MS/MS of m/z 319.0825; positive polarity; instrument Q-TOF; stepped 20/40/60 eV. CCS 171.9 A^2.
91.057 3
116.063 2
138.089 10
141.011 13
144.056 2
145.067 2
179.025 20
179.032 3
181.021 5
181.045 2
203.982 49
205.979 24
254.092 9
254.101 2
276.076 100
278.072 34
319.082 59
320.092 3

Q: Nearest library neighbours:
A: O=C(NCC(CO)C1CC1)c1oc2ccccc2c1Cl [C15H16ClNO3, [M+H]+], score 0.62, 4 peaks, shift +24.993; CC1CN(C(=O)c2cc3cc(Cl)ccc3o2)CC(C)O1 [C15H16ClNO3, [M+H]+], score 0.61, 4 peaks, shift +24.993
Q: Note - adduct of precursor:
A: [M+Na]+
Q: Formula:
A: C14H17ClN2O3
Q: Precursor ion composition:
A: C14H17ClN2NaO3+
Q: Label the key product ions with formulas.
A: 276.076 C13H16ClNNaO2+; 203.982 C8H4ClNNaO2+; 179.025 C10H8ClO+; 141.011 C7H6ClO+; 138.089 C6H13NNaO+
Q: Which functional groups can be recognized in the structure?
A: methoxy, urea, benzene ring, aryl chloride
Q: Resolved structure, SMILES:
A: COCCN1C(=O)NC2CC1(C)Oc1c(Cl)cccc12
Q: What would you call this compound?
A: 6-chloro-10-(2-methoxyethyl)-9-methyl-8-oxa-10,12-diazatricyclo[7.3.1.0,2,7]trideca-2,4,6-trien-11-one
